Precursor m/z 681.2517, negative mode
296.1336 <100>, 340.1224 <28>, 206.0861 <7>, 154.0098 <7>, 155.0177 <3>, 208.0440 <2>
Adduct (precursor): [2M-H]-. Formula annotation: C16H23NO5S. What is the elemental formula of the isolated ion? C32H45N2O10S2-. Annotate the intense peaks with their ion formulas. 340.1224 C16H22NO5S-, 296.1336 C15H22NO3S-, 206.0861 C8H16NO3S-, 154.0098 C7H6O2S-. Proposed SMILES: CCC(C)(C)OC1CN(S(=O)(=O)c2cccc(CC(=O)O)c2)C1. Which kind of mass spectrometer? Bruker timsTOF Pro 2. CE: 20/40/60 eV combined. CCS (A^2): 249.9.
